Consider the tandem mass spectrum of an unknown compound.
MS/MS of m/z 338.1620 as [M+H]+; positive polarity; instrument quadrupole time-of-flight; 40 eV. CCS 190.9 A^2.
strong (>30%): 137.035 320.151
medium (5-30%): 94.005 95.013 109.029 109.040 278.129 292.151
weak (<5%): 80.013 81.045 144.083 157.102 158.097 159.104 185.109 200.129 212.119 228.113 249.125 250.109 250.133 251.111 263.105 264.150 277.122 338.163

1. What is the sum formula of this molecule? C18H19N5O2
2. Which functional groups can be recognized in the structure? amide; benzene ring; pyrazole
3. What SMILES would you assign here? c1(-c2cc(NC(=O)c3ccc(=O)n(C)n3)[nH]n2)cc(C)c(C)cc1C
4. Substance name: 1-methyl-6-oxo-N-[3-(2,4,5-trimethylphenyl)-1H-pyrazol-5-yl]-1,6-dihydropyridazine-3-carboxamide
